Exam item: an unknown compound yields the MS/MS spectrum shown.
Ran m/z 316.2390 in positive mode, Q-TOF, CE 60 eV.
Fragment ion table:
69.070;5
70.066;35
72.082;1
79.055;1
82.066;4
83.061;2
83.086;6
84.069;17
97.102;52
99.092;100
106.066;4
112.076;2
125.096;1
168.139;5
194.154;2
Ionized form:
[M+H]+
Give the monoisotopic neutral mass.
315.2311
Write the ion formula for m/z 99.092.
C5H11N2+
Give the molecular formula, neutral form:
C19H29N3O
Anyone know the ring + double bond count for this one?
7
What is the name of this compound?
2-cyclohexyl-1-{4-[2-(pyridin-4-yl)ethyl]piperazin-1-yl}ethan-1-one
Identify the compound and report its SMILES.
c1(CCN2CCN(C(=O)CC3CCCCC3)CC2)ccncc1
